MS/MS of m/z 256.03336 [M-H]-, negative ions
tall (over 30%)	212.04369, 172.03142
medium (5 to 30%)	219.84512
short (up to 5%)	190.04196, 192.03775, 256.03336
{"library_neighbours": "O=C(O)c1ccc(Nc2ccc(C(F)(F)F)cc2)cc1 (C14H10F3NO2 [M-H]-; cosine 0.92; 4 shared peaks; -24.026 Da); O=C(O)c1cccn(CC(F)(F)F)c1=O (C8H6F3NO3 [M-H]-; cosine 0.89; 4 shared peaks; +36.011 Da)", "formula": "C10H6F3N3O2", "precursor_ion": "C10H5F3N3O2-", "smiles": "O=C(O)c1cnn(-c2ccccn2)c1C(F)(F)F", "instrument": "Orbitrap ID-X", "collision_energy": "20% (normalized)"}
